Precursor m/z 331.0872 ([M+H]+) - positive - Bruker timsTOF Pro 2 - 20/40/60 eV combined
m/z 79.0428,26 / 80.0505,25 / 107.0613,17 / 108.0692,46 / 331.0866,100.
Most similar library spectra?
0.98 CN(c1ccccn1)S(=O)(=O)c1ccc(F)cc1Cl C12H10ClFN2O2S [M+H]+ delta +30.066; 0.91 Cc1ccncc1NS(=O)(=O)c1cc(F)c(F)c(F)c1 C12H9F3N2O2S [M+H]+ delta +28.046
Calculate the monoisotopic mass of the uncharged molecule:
330.0787
Give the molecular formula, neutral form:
C15H14N4O3S
functional_groups:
sulfonamide; pyridine
Structural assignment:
CN(c1ccccn1)S(=O)(=O)c1cnc2onc(C3CC3)c2c1
Chemical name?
3-cyclopropyl-N-methyl-N-(pyridin-2-yl)-[1,2]oxazolo[5,4-b]pyridine-5-sulfonamide
